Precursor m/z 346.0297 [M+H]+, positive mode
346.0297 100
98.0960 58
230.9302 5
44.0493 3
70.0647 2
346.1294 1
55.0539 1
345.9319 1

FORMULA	C13H16INO2
NAME	1-methylpiperidin-4-yl 2-iodobenzoate
SMILES	CN1CCC(OC(=O)c2ccccc2I)CC1
INSTRUMENT	Orbitrap ID-X
COLLISION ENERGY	NCE 20%
